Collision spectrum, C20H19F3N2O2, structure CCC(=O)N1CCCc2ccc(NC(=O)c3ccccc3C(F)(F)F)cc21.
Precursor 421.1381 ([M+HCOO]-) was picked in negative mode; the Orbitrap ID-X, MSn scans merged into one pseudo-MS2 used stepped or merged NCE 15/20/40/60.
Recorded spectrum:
145.027[100] (C7H4F3-),173.072[14] (C10H9N2O-),189.017[2],229.098[3] (C13H13N2O2-),279.094[5] (C17H12FN2O-),375.132[42] (C20H18F3N2O2-)
